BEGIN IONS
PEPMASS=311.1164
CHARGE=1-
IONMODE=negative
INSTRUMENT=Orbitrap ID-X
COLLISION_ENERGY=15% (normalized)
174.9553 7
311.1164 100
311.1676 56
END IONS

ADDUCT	[M+Cl]-
NEUTRAL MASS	276.1474
CANDIDATE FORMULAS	C13H22F2N2S (-0.6 ppm), C15H20N2O3 (-1.4 ppm), C8H20N8OS (-3.9 ppm); 8 CHNOPSFCl formulas within 5 ppm
FORMULA	C15H20N2O3
